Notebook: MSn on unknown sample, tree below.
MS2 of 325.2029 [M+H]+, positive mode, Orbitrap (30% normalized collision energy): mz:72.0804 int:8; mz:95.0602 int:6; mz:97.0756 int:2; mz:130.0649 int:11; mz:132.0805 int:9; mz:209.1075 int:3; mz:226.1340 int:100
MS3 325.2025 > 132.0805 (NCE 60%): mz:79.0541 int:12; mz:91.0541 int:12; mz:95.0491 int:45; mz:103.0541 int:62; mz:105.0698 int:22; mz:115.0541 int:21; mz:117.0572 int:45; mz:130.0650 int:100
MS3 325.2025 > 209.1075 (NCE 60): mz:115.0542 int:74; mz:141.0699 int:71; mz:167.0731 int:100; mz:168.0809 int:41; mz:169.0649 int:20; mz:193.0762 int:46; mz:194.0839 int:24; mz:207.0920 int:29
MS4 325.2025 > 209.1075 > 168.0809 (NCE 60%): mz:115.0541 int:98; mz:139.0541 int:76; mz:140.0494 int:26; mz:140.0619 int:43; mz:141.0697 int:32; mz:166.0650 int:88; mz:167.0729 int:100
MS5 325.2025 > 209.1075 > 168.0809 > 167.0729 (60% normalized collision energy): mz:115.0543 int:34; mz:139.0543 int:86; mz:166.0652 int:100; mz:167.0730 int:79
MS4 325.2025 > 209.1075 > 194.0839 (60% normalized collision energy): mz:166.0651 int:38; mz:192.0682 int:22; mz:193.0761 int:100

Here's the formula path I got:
C19H25N4O+ -(C10H15N3O)-> C9H10N+
C19H25N4O+ -(C5H12N2O)-> C14H13N2+ -(C2H3N)-> C12H10N+ -(H)-> C12H9N+
C19H25N4O+ -(C5H12N2O)-> C14H13N2+ -(CH3)-> C13H10N2+
Question: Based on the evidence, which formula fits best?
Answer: C19H24N4O
Question: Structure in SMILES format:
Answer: c1(CN2Cc3ccccc3CC2C(=O)N2CCCC2)cc(C)[nH]n1
